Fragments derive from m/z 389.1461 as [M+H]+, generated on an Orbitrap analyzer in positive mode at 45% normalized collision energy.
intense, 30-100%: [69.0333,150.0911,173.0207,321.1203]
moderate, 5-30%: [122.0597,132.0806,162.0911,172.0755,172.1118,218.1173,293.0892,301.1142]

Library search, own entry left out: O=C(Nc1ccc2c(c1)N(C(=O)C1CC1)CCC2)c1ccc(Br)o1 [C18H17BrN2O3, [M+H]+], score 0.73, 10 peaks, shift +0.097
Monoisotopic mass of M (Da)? 388.1399
Proposed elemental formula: C21H19F3N2O2
Give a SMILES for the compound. O=C(Nc1ccc2c(c1)N(C(=O)C1CC1)CCC2)c1ccc(C(F)(F)F)cc1
